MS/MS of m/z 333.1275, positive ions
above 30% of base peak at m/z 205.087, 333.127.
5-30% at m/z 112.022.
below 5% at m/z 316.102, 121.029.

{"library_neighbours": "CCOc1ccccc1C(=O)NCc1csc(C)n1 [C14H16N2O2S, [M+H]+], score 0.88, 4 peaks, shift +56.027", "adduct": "[M+H]+", "candidate_formulas": "C11H26Cl2N4OS (-0.6 ppm), C17H20N2O3S (+2.3 ppm), C16H22ClFO4 (+3.5 ppm), C11H20ClF3N4O2 (-7.4 ppm), C10H21FN2O9 (-8.7 ppm); 74 CHNOPSFCl formulas within 10 ppm", "formula": "C17H20N2O3S", "precursor_ion": "C17H21N2O3S+", "fragments": "316.102 C17H18NO3S+; 205.087 C12H13O3+; 112.022 C5H6NS+", "smiles": "Cc1csc(CNC(=O)c2cccc(OCC3CCCO3)c2)n1", "instrument": "Bruker timsTOF Pro 2", "collision_energy": "20 eV", "ccs": "184.7"}
